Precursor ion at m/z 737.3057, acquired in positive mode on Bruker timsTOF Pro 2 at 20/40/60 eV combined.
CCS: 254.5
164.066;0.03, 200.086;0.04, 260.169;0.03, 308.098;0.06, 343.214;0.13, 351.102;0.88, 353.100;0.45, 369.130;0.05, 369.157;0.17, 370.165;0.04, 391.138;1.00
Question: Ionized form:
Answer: [2M+H]+
Question: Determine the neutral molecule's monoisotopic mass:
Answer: 368.1485
Question: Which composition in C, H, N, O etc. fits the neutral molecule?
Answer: C19H20N4O4
Question: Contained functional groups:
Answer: amide, methoxy, benzene ring, pyridine
Question: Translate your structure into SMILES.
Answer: COc1ccc2nc(-c3noc(C4CCC(C(=O)N(C)C)O4)n3)ccc2c1
